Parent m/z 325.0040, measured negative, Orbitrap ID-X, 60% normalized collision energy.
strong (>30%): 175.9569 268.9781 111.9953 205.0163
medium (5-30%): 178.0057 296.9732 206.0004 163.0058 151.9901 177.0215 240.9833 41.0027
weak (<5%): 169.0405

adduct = [M-H]-
neutral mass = 326.0128
precursor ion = C13H10ClN2O4S-
fragments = 268.9781 C10H6ClN2O3S-, 175.9569 C5H3ClNO2S-, 111.9953 C5H3ClN-
formula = C13H11ClN2O4S
rdbe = 9
groups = aniline nitrogen; sulfonamide; benzene ring; pyridine; aryl chloride
smiles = O=S(=O)(Nc1ccc2c(c1)OCCO2)c1ccc(Cl)nc1
